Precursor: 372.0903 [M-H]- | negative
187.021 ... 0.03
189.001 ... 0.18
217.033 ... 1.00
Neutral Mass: 373.0984
Formula: C19H19NO5S
Precursor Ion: C19H18NO5S-
Fragments: 217.033 C12H9O2S-; 189.001 C10H5O2S-
Smiles: C1COc2ccc(-c3ccc(C(=O)N4CCC(C)(C(=O)O)C4)s3)cc2O1
Name: 1-[5-(2,3-dihydro-1,4-benzodioxin-6-yl)thiophene-2-carbonyl]-3-methylpyrrolidine-3-carboxylic acid
Instrument: Bruker timsTOF Pro 2
Collision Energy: 40 eV
Ccs: 214.2
